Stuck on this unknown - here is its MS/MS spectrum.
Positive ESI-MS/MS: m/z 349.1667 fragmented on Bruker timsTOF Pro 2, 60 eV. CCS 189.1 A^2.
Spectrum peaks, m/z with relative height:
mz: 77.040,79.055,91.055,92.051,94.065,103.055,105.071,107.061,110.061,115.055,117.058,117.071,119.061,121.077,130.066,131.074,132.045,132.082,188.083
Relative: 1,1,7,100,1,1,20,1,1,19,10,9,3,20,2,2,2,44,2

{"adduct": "[M+H]+", "formula": "C20H20N4O2", "smiles": "N#CCCN(Cc1ccccn1)C(=O)C(=O)Nc1ccc2c(c1)CCC2"}
